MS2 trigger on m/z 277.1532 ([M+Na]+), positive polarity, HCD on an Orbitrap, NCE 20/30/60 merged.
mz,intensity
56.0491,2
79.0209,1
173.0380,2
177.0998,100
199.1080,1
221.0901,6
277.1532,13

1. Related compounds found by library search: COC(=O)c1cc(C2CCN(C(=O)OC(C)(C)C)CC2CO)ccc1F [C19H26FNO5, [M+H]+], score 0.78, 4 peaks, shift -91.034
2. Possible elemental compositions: C10H23FN2O4 (-0.8 ppm), C13H22N2O3 (+3.7 ppm), C11H24F2N2S (+4.5 ppm)
3. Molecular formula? C13H22N2O3
4. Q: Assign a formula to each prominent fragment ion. 221.0901 C9H14N2NaO3+, 177.0998 C8H14N2NaO+
5. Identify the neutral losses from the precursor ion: C4H8 (butene) to 221.0901; C5H8O2 (a Boc group, as isobutene + CO2) to 177.0998
6. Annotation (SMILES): C=CC(=O)N1CCCC(NC(=O)OC(C)(C)C)C1
